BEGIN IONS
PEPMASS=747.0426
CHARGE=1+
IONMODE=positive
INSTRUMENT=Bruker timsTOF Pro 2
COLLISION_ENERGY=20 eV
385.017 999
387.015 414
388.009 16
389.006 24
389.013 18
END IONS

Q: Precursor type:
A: [2M+Na]+
Q: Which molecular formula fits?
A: C12H15ClN4O3S2
Q: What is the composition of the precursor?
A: C24H30Cl2N8NaO6S4+
